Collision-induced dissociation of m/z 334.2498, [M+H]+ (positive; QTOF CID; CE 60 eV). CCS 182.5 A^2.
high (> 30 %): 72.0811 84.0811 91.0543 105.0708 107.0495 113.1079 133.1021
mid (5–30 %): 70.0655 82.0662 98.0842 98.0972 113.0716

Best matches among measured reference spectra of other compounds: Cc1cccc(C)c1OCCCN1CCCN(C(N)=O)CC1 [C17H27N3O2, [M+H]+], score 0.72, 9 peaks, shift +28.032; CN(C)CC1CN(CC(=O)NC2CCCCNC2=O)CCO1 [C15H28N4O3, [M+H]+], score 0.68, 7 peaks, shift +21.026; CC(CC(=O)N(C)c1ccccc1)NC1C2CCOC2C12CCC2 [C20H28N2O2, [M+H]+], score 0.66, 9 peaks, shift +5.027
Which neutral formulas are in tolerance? C16H32FN3O3 (-0.7 ppm), C19H31N3O2 (+2.7 ppm), C24H31N (-9.4 ppm); 10 CHNOPSFCl formulas within 10 ppm
Candidate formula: C19H31N3O2
Note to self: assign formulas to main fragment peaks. 133.1021 C10H13+; 113.1079 C6H13N2+; 105.0708 C8H9+; 84.0811 C5H10N+; 72.0811 C4H10N+
Which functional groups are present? tertiary amine; urea; benzene ring
Top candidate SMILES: CC(C)(C)c1cccc(OCCCN2CCCN(C(N)=O)CC2)c1
